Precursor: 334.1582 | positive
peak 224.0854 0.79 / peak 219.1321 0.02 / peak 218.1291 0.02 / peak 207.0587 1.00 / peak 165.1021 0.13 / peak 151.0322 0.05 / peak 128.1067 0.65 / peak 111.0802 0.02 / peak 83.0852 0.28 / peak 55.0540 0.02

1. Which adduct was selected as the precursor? [M+H]+
2. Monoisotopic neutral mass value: 333.1511
3. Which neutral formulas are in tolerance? C17H23N3O2S (-0.5 ppm), C9H25ClFN7OS (-1.4 ppm), C10H26ClFN5O2P (+3.8 ppm); 24 CHNOPSFCl formulas within 5 ppm
4. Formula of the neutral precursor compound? C17H23N3O2S
5. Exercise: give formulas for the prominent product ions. 224.0854 C10H14N3OS+, 207.0587 C10H11N2OS+, 165.1021 C9H13N2O+, 151.0322 C7H7N2S+, 128.1067 C7H14NO+, 83.0852 C6H11+
6. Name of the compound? N-{[3-(propanoylamino)phenyl]carbamothioyl}cyclohexanecarboxamide
7. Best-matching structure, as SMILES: CCC(=O)Nc1cccc(NC(=S)NC(=O)C2CCCCC2)c1
8. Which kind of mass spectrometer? Orbitrap ID-X
9. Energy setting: NCE 30%
